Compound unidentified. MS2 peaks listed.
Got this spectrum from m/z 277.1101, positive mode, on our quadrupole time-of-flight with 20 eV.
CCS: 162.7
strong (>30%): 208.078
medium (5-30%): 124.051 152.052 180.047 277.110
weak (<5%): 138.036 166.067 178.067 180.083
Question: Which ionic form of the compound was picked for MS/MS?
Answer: [M+H]+
Question: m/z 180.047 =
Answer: C9H7FNO2+
Question: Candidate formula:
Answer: C13H13FN4O2
Question: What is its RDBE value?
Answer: 9
Question: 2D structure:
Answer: O=C(CCn1ccnn1)N1CCOc2cccc(F)c21
Question: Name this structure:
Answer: 1-(5-fluoro-3,4-dihydro-2H-1,4-benzoxazin-4-yl)-3-(1H-1,2,3-triazol-1-yl)propan-1-one
